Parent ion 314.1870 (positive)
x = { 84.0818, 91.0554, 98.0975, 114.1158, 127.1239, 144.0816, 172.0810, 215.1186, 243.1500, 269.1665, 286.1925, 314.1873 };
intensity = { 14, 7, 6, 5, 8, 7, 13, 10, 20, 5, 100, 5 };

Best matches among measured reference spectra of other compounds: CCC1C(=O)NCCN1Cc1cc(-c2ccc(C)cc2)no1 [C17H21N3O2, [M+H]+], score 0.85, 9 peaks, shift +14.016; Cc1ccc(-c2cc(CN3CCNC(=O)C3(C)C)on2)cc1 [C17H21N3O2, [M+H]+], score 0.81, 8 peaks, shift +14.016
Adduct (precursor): [M+H]+
Candidate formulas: C18H23N3O2 (+2.2 ppm), C10H27N5O4S (+4.3 ppm), C13H24ClN7 (+5.0 ppm), C11H20FN9O (+7.1 ppm); 25 CHNOPSFCl formulas within 10 ppm
Which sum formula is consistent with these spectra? C18H23N3O2
Key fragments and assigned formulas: 286.1925 C17H24N3O+; 243.1500 C15H19N2O+; 215.1186 C13H15N2O+; 127.1239 C7H15N2+; 84.0818 C5H10N+
NEUTRAL_LOSSES: CO (carbon monoxide) to 286.1925
double_bond_equivalents: 9
Structure, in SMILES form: Cc1ccc(-c2cc(CN3CCNC(=O)C3C(C)C)on2)cc1
Instrument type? Bruker timsTOF Pro 2
Which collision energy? 20/40/60 eV combined
CCS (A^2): 183.6
